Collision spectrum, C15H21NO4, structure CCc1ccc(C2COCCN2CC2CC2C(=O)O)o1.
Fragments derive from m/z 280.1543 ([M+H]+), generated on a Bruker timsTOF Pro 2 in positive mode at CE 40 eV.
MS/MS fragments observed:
strong (>30%): 71.049 81.033 95.049 99.044 123.080 124.076 142.087
medium (5-30%): 82.065 95.086 96.081 98.037 108.057
